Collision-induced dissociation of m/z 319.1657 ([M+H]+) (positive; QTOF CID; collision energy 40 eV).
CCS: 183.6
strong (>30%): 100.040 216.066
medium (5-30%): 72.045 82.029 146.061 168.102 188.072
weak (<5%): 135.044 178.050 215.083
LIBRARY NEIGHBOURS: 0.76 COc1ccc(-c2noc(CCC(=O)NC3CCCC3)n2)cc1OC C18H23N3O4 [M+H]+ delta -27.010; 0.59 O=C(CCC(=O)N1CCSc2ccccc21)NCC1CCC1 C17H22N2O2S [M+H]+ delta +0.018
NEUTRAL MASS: 318.1580
CANDIDATE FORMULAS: C17H22N2O4 (+1.5 ppm), C15H24F2N2OS (+2.1 ppm), C11H24F2N2O6 (-5.7 ppm), C7H24Cl2N10 (+6.8 ppm), C14H26N2O4S (-9.1 ppm); 34 CHNOPSFCl formulas within 10 ppm
FORMULA: C17H22N2O4
SMILES: Cc1ccc(C(=O)O)cc1NC(=O)CCC(=O)NC1CCCC1
